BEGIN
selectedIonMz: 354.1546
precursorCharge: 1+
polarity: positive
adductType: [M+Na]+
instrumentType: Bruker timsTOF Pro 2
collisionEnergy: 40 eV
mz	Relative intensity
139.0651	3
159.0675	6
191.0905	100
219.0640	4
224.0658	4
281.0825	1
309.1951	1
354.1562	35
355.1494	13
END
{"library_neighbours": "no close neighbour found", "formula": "C16H21N5O3", "fragments": "191.0905 C7H12N4NaO+, 159.0675 C8H7N4+", "smiles": "COc1cccc(CNC(=O)N2CCOC(c3nncn3C)C2)c1", "name": "N-[(3-methoxyphenyl)methyl]-2-(4-methyl-4H-1,2,4-triazol-3-yl)morpholine-4-carboxamide"}
